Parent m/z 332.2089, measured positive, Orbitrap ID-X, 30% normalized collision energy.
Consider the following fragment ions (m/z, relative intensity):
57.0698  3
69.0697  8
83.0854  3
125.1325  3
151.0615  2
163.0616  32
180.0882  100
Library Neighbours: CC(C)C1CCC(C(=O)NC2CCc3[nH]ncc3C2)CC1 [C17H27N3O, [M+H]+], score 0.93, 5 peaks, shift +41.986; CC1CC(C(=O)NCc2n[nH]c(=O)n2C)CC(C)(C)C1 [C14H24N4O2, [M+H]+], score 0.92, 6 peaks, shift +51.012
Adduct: [M+H]+
Candidate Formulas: C17H25N5O2 (+2.4 ppm), C11H27F2N5O4 (-4.5 ppm), C12H26ClN9 (+5.0 ppm); 10 CHNOPSFCl formulas within 5 ppm
Formula: C17H25N5O2
Diagnostic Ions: 57.0698 = butyl cation
Smiles: CC(C)C1CCC(C(=O)NCCc2nnc3c(=O)[nH]ccn23)CC1
Name: (1r,4r)-N-(2-{8-oxo-7H,8H-[1,2,4]triazolo[4,3-a]pyrazin-3-yl}ethyl)-4-(propan-2-yl)cyclohexane-1-carboxamide
